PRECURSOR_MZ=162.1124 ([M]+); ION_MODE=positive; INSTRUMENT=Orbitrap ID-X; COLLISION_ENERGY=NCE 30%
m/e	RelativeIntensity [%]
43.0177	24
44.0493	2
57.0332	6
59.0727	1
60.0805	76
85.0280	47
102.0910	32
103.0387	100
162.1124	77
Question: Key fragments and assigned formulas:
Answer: 103.0387 C4H7O3+; 102.0910 C5H12NO+; 85.0280 C4H5O2+; 60.0805 C3H10N+; 43.0177 C2H3O+
Question: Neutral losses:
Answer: C3H9N (trimethylamine) to 103.0387; C2H4O2 (acetic acid) to 102.0910
Question: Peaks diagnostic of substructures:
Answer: 85.0280 = acylcarnitine marker; 60.0805 = protonated trimethylamine
Question: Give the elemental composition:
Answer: C7H16NO3+
Question: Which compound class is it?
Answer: Organonitrogen compounds / Quaternary ammonium salts
Question: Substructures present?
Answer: carboxylic acid; alcohol; quaternary ammonium
Question: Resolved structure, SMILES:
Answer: [N+](C)(C)(C)CC(O)CC(=O)O
Question: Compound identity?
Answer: L-carnitine
